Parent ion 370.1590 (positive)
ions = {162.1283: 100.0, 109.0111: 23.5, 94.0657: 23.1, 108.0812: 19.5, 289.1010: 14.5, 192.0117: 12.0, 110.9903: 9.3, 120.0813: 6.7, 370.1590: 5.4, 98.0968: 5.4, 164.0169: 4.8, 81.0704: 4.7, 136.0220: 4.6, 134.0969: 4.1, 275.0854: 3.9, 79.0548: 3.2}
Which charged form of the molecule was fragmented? [M+H]+. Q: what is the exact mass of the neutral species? 369.1511. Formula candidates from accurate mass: C13H23N9S2 (-0.2 ppm), C20H23N3O2S (+1.7 ppm), C9H23ClF3N7O3 (+3.9 ppm), C14H25F2N3O4S (-4.5 ppm); 76 CHNOPSFCl formulas within 10 ppm. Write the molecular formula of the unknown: C20H23N3O2S. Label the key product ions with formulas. 162.1283 C11H16N+; 108.0812 C7H10N+; 94.0657 C6H8N+. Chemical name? 1-[2-(1-methyl-1H-pyrrol-2-yl)azepan-1-yl]-2-[2-(thiophen-2-yl)-1,3-oxazol-4-yl]ethan-1-one. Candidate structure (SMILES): Cn1cccc1C1CCCCCN1C(=O)Cc1coc(-c2cccs2)n1. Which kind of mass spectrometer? Bruker timsTOF Pro 2. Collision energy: 20/40/60 eV combined. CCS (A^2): 182.1.
